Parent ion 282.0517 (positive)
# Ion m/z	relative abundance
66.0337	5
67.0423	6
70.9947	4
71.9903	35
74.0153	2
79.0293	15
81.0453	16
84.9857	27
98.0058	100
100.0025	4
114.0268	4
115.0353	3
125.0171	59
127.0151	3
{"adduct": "[M+H]+", "neutral_mass": "281.0434", "formula": "C12H9F2N3OS", "precursor_ion": "C12H10F2N3OS+", "smiles": "O=C(CSc1ncccn1)Nc1ccc(F)c(F)c1", "instrument": "Bruker timsTOF Pro 2", "collision_energy": "60 eV", "ccs": "160.5"}
